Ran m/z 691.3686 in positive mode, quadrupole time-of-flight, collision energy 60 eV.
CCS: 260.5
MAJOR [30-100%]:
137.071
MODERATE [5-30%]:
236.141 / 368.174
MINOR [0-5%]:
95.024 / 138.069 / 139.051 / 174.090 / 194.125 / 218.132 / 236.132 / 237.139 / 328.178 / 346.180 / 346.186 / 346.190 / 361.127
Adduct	[2M+H]+
Formula	C17H23N5O3
Fragments	346.186 C17H24N5O3+, 236.141 C12H18N3O2+, 137.071 C7H9N2O+, 95.024 C4H3N2O+
Smiles	c1(C2CC2)noc(C2C(C)OCCN2C(=O)c2cn(C(C)C)cn2)n1
